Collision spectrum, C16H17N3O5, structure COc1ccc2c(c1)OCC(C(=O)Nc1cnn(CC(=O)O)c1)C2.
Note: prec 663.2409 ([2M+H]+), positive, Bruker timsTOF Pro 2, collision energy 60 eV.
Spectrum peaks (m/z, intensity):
30-100% at m/z 137.0612 [C8H9O2+],142.0618 [C5H8N3O2+],163.0756 [C10H11O2+].
5-30% at m/z 96.0560 [C4H6N3+],135.0803 [C9H11O+],150.0658 [C7H8N3O+],162.0924 [C10H12NO+],191.0710 [C11H11O3+],194.0367,196.0740.
0-5% at m/z 98.0713 [C4H8N3+],154.0632,165.0922 [C10H13O2+],189.0553 [C11H9O3+].
